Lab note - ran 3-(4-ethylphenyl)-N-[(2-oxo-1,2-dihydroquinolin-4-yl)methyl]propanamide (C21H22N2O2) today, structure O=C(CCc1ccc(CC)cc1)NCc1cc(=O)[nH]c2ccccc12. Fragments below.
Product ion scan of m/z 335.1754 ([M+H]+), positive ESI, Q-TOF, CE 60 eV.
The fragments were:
77.0387/0.09 [C6H5+] 79.0544/0.04 [C6H7+] 91.0545/0.40 [C7H7+] 93.0702/0.02 [C7H9+] 103.0546/0.19 [C8H7+]
104.0619/0.12 [C8H8+] 105.0701/0.11 [C8H9+] 115.0545/0.06 [C9H7+] 117.0705/0.14 [C9H9+] 119.0861/0.51 [C9H11+]
128.0503/0.10 [C9H6N+] 130.0656/1.00 [C9H8N+] 146.0607/0.08 [C9H8NO+] 155.0609/0.02 [C10H7N2+] 158.0608/0.05 [C10H8NO+]
159.0678/0.03 [C10H9NO+] 173.0718/0.04 [C10H9N2O+] 174.0789/0.02 [C10H10N2O+]
CCS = 178.0
